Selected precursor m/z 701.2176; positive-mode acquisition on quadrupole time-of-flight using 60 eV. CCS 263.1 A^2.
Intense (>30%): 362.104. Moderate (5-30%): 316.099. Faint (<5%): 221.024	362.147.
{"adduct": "[2M+Na]+", "formula": "C16H21NO5S", "smiles": "O=C(O)C(O)C1CCN(S(=O)(=O)c2ccc3c(c2)CCC3)CC1", "name": "2-[1-(2,3-dihydro-1H-indene-5-sulfonyl)piperidin-4-yl]-2-hydroxyacetic acid"}
